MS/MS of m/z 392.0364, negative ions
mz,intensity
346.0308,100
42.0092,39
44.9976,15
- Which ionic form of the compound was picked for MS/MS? [M+HCOO]-
- Molecular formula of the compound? C14H14BrN5O
- Peak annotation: 346.0308 C14H13BrN5O-
- Neutral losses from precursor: CH2O2 (formic acid from the adduct) to 346.0308
- Annotated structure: c1(NCc2ccc(-c3ccc(Br)c(C)c3)o2)nnnn1C
- Which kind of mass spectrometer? Orbitrap ID-X
- Which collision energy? merged NCE 15/20/60
